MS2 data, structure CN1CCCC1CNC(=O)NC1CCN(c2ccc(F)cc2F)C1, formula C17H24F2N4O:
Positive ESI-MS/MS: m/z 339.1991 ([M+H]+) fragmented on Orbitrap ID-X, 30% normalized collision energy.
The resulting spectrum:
high [over 30%]:
141.102
mid [5 to 30%]:
98.096	115.123
low [up to 5%]:
225.083
